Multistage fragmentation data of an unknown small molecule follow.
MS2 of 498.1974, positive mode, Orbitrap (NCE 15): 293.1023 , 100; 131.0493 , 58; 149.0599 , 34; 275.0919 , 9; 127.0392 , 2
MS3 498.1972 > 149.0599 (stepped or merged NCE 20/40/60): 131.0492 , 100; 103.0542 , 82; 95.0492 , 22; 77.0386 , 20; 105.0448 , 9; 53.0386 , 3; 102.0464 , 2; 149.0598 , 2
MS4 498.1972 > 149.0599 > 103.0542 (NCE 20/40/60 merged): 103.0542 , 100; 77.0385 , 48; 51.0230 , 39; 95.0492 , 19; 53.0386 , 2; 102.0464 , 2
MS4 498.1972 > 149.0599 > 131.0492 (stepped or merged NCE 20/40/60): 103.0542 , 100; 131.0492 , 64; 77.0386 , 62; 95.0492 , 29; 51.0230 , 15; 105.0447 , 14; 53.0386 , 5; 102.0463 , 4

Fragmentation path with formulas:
C23H32NO11+ -(C14H23NO9)-> C9H9O2+ -(CH2O2)-> C8H7+
C23H32NO11+ -(C14H23NO9)-> C9H9O2+ -(H2O)-> C9H7O+
1. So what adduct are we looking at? [M+NH4]+
2. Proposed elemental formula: C23H28O11
3. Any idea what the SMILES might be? O=C(C=Cc1ccccc1)OCC1OC(OC2CC(C(=O)OC)=CC(O)C2O)C(O)C(O)C1O
